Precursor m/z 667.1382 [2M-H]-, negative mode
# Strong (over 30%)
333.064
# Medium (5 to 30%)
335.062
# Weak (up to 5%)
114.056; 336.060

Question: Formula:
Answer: C16H15ClN2O4
Question: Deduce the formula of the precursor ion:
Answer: C32H29Cl2N4O8-
Question: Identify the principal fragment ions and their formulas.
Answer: 333.064 C16H14ClN2O4-
Question: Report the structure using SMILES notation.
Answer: O=C(O)C1CCCN1C(=O)Cc1coc(-c2ccc(Cl)cc2)n1
Question: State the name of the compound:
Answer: (2R)-1-{2-[2-(4-chlorophenyl)-1,3-oxazol-4-yl]acetyl}pyrrolidine-2-carboxylic acid
Question: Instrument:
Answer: Bruker timsTOF Pro 2
Question: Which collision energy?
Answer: 20 eV
Question: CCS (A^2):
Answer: 243.6
